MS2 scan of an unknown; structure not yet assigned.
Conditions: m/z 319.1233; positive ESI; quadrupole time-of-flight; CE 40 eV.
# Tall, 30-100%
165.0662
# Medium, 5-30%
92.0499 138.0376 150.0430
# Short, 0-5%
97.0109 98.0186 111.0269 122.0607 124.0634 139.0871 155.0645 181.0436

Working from [M+H]+: M = 319.1233 - 1.0073 = 318.1160 Da.
59 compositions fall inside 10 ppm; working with C15H18N4O2S (+3.1 ppm; RDBE 9).
Fragments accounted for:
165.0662 C8H9N2O2+, loss of C7H10N2S
150.0430 C7H6N2O2+, loss of C8H13N2S
139.0871 C7H11N2O+, loss of C8H8N2OS
138.0376 C7H8NS+, loss of C8H11N3O2
122.0607 C7H8NO+, loss of C8H11N3OS
92.0499 C6H6N+, loss of C9H13N3O2S
Conclusion: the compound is COc1ccc(C)nc1NC(=O)NCc1nc(C2CC2)cs1, formula C15H18N4O2S.
